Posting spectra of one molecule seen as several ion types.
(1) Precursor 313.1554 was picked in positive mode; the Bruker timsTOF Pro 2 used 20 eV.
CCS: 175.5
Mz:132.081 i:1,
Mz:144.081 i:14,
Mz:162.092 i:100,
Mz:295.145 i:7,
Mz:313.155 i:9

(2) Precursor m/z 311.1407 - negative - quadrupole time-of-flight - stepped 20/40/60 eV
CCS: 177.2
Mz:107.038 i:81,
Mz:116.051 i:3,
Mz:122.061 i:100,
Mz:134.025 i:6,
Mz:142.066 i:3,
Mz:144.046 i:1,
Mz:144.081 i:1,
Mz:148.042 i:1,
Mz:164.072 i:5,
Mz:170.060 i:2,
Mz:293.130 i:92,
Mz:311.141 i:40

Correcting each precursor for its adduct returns 312.1481 from 313.1554 as [M+H]+; 312.1480 from 311.1407 as [M-H]-.
FORMULA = C18H20N2O3
FRAGMENTS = from the [M+H]+ precursor, 295.145 C18H19N2O2+, 162.092 C10H12NO+, 144.081 C10H10N+
SMILES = c1ccc2c(c1)N(CC(=O)Nc1cccc(OC)c1)CC(O)C2
